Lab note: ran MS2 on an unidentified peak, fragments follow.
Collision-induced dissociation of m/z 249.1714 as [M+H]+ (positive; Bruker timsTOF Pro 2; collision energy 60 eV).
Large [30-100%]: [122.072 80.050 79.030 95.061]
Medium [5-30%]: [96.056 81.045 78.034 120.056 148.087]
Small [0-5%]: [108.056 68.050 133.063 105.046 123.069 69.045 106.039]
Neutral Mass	248.1637
Precursor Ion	C13H21N4O+
Fragments	122.072 C6H8N3+; 96.056 C4H6N3+; 95.061 C5H7N2+; 80.050 C5H6N+; 79.030 C4H3N2+
Formula	C13H20N4O
Rdbe	6
Groups	amide, aniline nitrogen, piperazine, pyrimidine
Smiles	n1cccnc1N1CCN(C(=O)CC(C)C)CC1
